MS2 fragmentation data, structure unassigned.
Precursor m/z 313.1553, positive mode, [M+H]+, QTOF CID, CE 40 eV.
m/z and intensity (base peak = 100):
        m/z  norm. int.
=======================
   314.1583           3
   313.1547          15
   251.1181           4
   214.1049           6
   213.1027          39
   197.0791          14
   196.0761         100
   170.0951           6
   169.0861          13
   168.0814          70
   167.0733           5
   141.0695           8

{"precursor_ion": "C18H21N2O3+", "fragments": "213.1027 C13H13N2O+; 196.0761 C13H10NO+; 170.0951 C12H12N+; 168.0814 C12H10N+; 167.0733 C12H9N+", "formula": "C18H20N2O3", "rdbe": "10", "smiles": "Cc1nc(-c2ccccc2)ccc1C(=O)NC1(CO)CCOC1", "name": "N-[3-(hydroxymethyl)oxolan-3-yl]-2-methyl-6-phenylpyridine-3-carboxamide"}
